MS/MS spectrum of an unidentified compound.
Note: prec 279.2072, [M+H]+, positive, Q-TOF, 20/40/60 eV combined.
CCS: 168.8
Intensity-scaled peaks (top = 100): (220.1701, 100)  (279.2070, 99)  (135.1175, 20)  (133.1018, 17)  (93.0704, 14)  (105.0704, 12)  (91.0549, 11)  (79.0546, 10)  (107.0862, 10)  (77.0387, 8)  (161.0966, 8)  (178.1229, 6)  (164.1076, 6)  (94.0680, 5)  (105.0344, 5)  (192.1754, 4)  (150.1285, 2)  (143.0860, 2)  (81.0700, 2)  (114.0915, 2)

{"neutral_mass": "278.1994", "precursor_ion": "C16H27N2O2+", "formula": "C16H26N2O2", "smiles": "CCCNC(=O)C12CC3CC(CC(NC(C)=O)(C3)C1)C2"}
